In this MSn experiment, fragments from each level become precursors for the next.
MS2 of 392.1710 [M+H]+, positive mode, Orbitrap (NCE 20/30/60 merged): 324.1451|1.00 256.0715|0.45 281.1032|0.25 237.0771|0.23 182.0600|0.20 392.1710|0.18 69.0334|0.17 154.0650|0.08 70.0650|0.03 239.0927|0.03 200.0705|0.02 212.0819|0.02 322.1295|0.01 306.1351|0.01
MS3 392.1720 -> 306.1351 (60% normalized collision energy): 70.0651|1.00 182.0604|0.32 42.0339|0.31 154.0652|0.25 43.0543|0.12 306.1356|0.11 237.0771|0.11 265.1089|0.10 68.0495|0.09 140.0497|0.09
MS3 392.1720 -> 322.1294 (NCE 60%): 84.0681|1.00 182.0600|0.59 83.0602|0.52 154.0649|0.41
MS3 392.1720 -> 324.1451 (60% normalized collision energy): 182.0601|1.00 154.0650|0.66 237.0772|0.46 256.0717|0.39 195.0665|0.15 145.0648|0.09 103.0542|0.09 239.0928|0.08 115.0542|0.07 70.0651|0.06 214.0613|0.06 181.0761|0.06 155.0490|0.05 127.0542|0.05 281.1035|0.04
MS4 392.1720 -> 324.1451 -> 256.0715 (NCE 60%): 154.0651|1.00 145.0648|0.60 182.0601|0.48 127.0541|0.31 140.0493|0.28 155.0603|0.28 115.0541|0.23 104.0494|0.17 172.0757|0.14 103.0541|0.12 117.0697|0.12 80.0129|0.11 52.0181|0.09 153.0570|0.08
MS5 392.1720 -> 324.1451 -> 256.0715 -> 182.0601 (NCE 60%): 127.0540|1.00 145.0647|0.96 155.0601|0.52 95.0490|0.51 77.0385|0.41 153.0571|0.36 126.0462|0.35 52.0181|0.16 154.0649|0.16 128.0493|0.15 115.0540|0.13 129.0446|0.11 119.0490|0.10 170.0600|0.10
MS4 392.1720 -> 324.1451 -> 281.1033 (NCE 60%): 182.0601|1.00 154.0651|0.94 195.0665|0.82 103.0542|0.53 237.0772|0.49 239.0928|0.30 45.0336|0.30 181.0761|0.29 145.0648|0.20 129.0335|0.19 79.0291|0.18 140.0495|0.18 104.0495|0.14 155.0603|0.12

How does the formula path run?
C21H22N5O3+ -(C4H6O2)-> C17H16N5O+
C21H22N5O3+ -(C4H6O)-> C17H16N5O2+
C21H22N5O3+ -(C4H4O)-> C17H18N5O2+ -(C2H5N)-> C15H13N4O2+
Question: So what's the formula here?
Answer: C21H21N5O3
Question: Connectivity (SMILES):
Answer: O=C(c1cc2nc(-c3ccccc3)cc(=O)n2[nH]1)N1CCN(C(=O)C2CC2)CC1
